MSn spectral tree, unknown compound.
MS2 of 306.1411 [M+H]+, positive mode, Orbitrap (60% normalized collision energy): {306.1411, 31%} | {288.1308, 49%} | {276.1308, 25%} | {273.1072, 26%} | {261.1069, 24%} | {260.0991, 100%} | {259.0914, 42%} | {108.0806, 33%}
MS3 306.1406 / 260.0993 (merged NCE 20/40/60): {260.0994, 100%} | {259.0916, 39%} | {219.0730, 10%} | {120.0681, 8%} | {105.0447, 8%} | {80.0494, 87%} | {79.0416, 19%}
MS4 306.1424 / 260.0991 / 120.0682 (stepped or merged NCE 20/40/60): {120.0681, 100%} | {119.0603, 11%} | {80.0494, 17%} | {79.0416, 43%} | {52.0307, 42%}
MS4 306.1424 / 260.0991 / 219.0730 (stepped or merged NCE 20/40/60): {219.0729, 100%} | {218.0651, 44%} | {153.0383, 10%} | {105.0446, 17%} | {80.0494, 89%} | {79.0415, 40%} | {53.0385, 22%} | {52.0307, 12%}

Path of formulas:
C16H18F2N3O+, minus C2H6O gives C14H12F2N3+, minus C7H4F2N gives C7H8N2+
C16H18F2N3O+, minus C2H6O gives C14H12F2N3+, minus C2H3N gives C12H9F2N2+
1. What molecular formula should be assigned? C16H17F2N3O
2. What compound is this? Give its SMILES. Cc1nc(Nc2ccc(F)cc2F)cc(C2CCOCC2)n1
